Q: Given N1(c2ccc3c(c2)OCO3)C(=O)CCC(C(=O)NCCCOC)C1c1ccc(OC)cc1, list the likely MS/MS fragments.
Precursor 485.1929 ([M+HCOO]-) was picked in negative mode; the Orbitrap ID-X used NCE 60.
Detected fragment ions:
ms2 <- data.frame(mass = c(184.097, 142.087, 69.034, 44.998),
  abundance = c(17, 33, 4, 100))
